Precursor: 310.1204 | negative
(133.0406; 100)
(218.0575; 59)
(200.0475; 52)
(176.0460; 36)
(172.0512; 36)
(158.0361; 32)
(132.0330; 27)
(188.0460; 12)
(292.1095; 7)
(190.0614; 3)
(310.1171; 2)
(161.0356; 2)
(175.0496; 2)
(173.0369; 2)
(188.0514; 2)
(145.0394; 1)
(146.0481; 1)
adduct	[M-H]-
formula	C17H17N3O3
fragments	218.0575 C10H8N3O3-; 200.0475 C10H6N3O2-; 188.0460 C9H6N3O2-; 176.0460 C8H6N3O2-; 172.0512 C9H6N3O-; 158.0361 C8H4N3O-; 133.0406 C7H5N2O-; 132.0330 C7H4N2O-
neutral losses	C7H8 (toluene) to 218.0575
rdbe	11
smiles	O=C(NCC(O)Cc1ccccc1)c1ccc2[nH]c(=O)[nH]c2c1
instrument	Bruker timsTOF Pro 2
collision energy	40 eV
ccs	182.7
